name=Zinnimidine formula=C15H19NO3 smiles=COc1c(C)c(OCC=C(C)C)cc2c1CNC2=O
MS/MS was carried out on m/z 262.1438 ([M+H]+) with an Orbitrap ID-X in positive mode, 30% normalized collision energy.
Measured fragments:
151.0755|0.13 / 165.0548|0.03 / 179.0580|0.02 / 193.0735|0.02 / 194.0813|1.00
